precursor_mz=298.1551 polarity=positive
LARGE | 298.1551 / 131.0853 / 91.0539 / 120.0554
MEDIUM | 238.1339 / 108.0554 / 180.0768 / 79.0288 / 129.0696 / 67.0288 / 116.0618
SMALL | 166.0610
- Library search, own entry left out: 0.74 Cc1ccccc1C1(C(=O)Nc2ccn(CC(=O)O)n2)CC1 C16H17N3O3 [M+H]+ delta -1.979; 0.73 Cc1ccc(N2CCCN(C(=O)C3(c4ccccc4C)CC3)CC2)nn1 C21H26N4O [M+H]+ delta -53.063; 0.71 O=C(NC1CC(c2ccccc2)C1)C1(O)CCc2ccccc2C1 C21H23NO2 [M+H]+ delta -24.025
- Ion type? [M+H]+
- Candidate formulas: C17H19N3O2 (+0.3 ppm), C10H19N9S (-2.0 ppm), C9H23N5O4S (+2.5 ppm), C14H20FN3O3 (-3.5 ppm); 11 CHNOPSFCl formulas within 5 ppm
- Which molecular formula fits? C17H19N3O2
- Give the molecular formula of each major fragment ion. 131.0853 C10H11+; 120.0554 C6H6N3+; 91.0539 C7H7+
- In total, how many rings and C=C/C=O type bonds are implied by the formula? 10
- Predicted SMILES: COC(=O)c1cc(C)nc(N2CCC(c3ccccc3)C2)n1
- Instrument: Orbitrap ID-X
- CE: merged NCE 20/45/60
